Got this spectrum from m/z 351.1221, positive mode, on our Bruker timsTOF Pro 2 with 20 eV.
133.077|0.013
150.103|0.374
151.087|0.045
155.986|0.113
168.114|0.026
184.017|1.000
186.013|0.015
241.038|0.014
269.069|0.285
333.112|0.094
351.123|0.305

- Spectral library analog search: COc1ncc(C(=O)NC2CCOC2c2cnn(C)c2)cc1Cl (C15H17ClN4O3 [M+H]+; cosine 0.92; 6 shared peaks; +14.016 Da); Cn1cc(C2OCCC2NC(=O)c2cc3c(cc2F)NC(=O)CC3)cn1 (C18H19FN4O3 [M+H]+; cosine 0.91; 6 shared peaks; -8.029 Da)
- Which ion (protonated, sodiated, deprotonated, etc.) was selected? [M+H]+
- Monoisotopic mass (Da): 350.1146
- Which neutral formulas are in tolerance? C16H19ClN4O3 (+0.7 ppm), C14H21ClF2N4S (+1.3 ppm), C9H21F2N4O6P (-5.3 ppm), C16H19ClF4N2 (-7.0 ppm); 100 CHNOPSFCl formulas within 10 ppm
- Molecular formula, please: C16H19ClN4O3
- Deduced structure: CCOc1ncc(C(=O)NC2CCOC2c2cnn(C)c2)cc1Cl
